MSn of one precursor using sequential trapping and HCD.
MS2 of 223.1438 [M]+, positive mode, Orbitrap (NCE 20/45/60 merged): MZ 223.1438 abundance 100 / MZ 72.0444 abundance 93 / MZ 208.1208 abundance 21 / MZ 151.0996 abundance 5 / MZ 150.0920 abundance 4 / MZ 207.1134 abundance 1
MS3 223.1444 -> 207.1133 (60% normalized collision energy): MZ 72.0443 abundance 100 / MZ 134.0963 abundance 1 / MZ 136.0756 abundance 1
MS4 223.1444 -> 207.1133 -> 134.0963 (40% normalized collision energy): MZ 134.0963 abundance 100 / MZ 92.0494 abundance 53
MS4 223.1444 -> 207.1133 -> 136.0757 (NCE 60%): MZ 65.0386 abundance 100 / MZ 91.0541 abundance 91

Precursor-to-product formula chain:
C12H19N2O2+ -(CH4)-> C11H15N2O2+ -(C2H3NO2)-> C9H12N+
C12H19N2O2+ -(CH4)-> C11H15N2O2+ -(C3H5NO)-> C8H10NO+
Question: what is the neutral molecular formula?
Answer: C12H19N2O2+
Question: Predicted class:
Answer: Benzene and substituted derivatives / Phenoxy compounds
Question: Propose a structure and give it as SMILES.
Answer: CN(C)C(=O)Oc1cccc([N+](C)(C)C)c1
Question: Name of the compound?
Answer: Neostigmine
